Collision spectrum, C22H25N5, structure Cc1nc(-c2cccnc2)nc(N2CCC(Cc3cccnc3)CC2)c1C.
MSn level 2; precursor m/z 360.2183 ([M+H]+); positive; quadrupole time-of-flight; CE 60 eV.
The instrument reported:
strong, >30%: 105.0449, 143.0611, 184.0876, 185.0947, 213.1140, 214.1208, 225.1152, 227.1288, 253.1450. medium, 5-30%: 211.0999, 239.1285.
Collision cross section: 184.6
